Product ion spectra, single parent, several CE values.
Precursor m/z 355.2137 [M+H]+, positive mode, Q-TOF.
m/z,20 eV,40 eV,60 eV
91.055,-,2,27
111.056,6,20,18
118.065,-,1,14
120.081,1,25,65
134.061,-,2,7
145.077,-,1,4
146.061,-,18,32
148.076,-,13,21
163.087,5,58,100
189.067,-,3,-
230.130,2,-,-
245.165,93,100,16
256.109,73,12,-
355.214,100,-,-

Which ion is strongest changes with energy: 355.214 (C20H27N4O2+) at the low end, 163.087 (C9H11N2O+) at the high end.
FRAGMENTS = 256.109 C14H14N3O2+, 245.165 C15H21N2O+, 163.087 C9H11N2O+, 148.076 C9H10NO+, 146.061 C9H8NO+, 120.081 C8H10N+, 118.065 C8H8N+, 111.056 C5H7N2O+
FORMULA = C20H26N4O2
NAME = N-cyclohexyl-4-{[(5-cyclopropyl-1,3,4-oxadiazol-2-yl)methyl]amino}-3-methylbenzamide
SMILES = Cc1cc(C(=O)NC2CCCCC2)ccc1NCc1nnc(C2CC2)o1
